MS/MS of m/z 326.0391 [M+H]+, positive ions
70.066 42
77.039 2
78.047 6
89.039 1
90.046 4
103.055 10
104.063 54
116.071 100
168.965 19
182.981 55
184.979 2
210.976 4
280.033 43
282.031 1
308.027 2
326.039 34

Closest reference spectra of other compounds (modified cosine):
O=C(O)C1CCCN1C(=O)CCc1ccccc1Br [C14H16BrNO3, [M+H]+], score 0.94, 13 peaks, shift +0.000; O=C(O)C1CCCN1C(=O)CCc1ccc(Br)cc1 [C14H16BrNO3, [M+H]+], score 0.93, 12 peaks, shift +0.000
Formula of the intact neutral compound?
C14H16BrNO3
Can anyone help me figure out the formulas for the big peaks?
280.033 C13H15BrNO+, 182.981 C8H8Br+, 168.965 C7H6Br+, 116.071 C5H10NO2+, 104.063 C8H8+, 103.055 C8H7+, 78.047 C6H6+, 70.066 C4H8N+
Motif-indicating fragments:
70.066 = pyrrolinium (proline/pyrrolidine immonium)
Contained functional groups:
carboxylic acid, amide, benzene ring, pyrrolidine, aryl bromide
Proposed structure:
O=C(O)C1CCCN1C(=O)CCc1cccc(Br)c1
Which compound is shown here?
1-[3-(3-bromophenyl)propanoyl]pyrrolidine-2-carboxylic acid
MS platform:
Bruker timsTOF Pro 2
CE:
stepped 20/40/60 eV
Collision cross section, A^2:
160.1
